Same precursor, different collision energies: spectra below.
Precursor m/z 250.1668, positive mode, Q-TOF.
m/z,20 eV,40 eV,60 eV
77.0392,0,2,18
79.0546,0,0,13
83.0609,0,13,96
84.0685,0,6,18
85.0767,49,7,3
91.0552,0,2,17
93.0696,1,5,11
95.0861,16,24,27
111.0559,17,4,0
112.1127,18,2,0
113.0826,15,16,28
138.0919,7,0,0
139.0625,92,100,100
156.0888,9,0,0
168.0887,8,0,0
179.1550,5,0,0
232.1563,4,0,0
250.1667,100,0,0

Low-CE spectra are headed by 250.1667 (C12H20N5O+); high-CE spectra are headed by 139.0625 (C5H7N4O+).
ADDUCT: [M+H]+
FRAGMENTS: 139.0625 C5H7N4O+, 113.0826 C4H9N4+, 112.1127 C7H14N+, 111.0559 C5H7N2O+, 95.0861 C7H11+, 93.0696 C7H9+, 91.0552 C7H7+, 85.0767 C4H9N2+
FORMULA: C12H19N5O
SMILES: Cc1c(NC(=O)NCC2CC=CCC2)nnn1C
